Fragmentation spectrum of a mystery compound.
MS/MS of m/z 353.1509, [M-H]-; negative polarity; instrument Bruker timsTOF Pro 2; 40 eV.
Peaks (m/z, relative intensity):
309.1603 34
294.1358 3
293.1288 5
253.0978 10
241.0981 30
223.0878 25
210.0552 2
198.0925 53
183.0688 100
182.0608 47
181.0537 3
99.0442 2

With [M-H]- as the ion type, we get M = 353.1509 + 1.0073 = 354.1582.
Only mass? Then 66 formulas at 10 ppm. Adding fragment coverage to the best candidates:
C20H22N2O4 +0.6 ppm, 100%
C13H22N8O2S -1.3 ppm, 99%
C10H20F2N8O4 +1.7 ppm, 100%
Rather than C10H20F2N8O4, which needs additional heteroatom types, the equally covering C20H22N2O4 is selected (+0.6 ppm, RDBE 11).
Fragments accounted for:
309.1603 C19H21N2O2-, loss of carbon dioxide (CO2)
294.1358 C18H18N2O2-, loss of C2H3O2
293.1288 C18H17N2O2-, loss of C2H4O2
253.0978 C15H13N2O2-, loss of C5H8O2
241.0981 C14H13N2O2-, loss of C6H8O2
223.0878 C14H11N2O-, loss of C6H10O3
198.0925 C13H12NO-, loss of C7H9NO3
183.0688 C12H9NO-, loss of C8H12NO3
182.0608 C12H8NO-, loss of C8H13NO3
These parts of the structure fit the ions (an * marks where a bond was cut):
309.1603 *C1CCCN(C(=O)c2ccccc2Nc2cccc(OC)c2)C1
294.1358 *Oc1cccc(Nc2ccccc2C(=O)N2CCCC(*)C2)c1
293.1288 *Oc1cccc(Nc2ccccc2C(=O)N2CCCC(*)C2)c1
241.0981 *N(*)C(=O)c1ccccc1Nc1cccc(OC)c1
The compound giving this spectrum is 1-{2-[(3-methoxyphenyl)amino]benzoyl}piperidine-3-carboxylic acid, C20H22N2O4, SMILES COc1cccc(Nc2ccccc2C(=O)N2CCCC(C(=O)O)C2)c1.
